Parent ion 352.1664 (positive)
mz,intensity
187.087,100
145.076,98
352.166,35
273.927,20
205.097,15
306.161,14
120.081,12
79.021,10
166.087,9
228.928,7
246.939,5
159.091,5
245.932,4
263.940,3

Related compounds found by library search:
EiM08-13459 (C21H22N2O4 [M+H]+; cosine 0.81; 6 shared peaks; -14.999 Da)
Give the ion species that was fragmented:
[M+H]+
Monoisotopic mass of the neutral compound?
351.1583
What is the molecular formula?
C20H21N3O3
Elucidated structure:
Cn1cnc2cc(CCC(=O)NC(Cc3ccccc3)C(=O)O)ccc21
Instrument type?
Orbitrap ID-X
Collision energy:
30% (normalized)
